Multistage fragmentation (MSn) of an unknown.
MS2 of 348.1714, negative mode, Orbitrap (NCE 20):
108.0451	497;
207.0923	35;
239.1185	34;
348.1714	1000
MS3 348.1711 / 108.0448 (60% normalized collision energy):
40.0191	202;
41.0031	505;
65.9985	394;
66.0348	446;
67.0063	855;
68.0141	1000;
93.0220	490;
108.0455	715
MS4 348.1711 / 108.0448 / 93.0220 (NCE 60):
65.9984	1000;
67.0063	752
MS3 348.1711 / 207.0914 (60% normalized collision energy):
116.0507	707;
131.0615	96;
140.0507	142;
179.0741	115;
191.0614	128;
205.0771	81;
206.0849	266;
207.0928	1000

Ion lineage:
C21H22N3O2-, minus C15H16N2O gives C6H6NO-, minus CH3 gives C5H3NO-
C21H22N3O2-, minus C7H11NO2 gives C14H11N2-
Name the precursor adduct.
[M-H]-
Based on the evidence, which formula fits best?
C21H23N3O2
Best-matching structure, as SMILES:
Cc1cc(OCC2CCN(C(=O)c3cc4ccccc4[nH]3)CC2)ccn1
